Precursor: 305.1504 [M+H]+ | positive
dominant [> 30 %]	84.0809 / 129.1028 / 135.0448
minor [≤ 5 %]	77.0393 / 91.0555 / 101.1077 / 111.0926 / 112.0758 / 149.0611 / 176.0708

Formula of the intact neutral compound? C16H20N2O4. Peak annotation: 176.0708 C10H10NO2+, 135.0448 C8H7O2+, 129.1028 C6H13N2O+, 84.0809 C5H10N+. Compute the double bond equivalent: 8. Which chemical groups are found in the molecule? amide; lactam; benzene ring. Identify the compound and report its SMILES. O=C(CCc1ccc2c(c1)OCO2)NC1CCCCNC1=O. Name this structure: 3-(1,3-dioxaindan-5-yl)-N-(2-oxoazepan-3-yl)propanamide. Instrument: Bruker timsTOF Pro 2. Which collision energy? 40 eV. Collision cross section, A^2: 166.5.
